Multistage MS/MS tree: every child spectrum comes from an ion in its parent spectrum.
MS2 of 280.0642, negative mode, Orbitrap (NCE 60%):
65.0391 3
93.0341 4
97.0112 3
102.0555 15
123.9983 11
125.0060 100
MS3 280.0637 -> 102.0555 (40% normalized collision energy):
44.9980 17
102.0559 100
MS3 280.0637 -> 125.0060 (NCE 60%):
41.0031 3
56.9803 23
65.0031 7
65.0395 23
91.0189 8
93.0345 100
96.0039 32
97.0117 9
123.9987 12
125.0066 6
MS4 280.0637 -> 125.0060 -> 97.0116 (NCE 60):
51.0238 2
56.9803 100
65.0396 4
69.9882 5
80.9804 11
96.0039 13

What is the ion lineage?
C13H14NO4S- -(C9H6O2S)-> C4H8NO2-
C13H14NO4S- -(C7H9NO3)-> C6H5OS- -(CO)-> C5H5S-
ADDUCT	[M-H]-
FORMULA	C13H15NO4S
SMILES	CC(C)(NC(=O)C1CSc2ccccc2O1)C(=O)O
